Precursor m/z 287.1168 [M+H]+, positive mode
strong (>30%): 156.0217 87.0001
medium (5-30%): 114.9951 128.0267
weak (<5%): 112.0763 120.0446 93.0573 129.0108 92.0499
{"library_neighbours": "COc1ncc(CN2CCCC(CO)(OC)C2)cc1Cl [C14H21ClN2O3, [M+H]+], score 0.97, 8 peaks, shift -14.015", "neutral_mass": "286.1084", "formula": "C13H19ClN2O3", "fragments": "156.0217 C7H7ClNO+; 128.0267 C6H7ClN+", "smiles": "COc1ncc(CN2CC(CO)C(CO)C2)cc1Cl", "instrument": "Bruker timsTOF Pro 2", "collision_energy": "40 eV"}
